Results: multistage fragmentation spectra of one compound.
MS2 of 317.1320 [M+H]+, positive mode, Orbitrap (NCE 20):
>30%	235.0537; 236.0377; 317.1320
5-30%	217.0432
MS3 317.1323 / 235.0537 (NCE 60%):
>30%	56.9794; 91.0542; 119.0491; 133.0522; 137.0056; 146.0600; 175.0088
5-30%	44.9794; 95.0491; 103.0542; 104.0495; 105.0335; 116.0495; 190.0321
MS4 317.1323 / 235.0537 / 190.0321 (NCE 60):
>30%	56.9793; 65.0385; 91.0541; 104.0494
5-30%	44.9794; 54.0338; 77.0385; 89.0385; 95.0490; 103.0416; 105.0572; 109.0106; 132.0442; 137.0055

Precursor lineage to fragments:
C17H21N2O2S+, minus C6H10 gives C11H11N2O2S+, minus CH3NO gives C10H8NOS+
Formula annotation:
C17H20N2O2S
In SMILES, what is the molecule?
COc1ccccc1-c1nc(C(=O)NC2CCCCC2)cs1
What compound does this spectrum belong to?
N-cyclohexyl-2-(2-methoxyphenyl)-1,3-thiazole-4-carboxamide
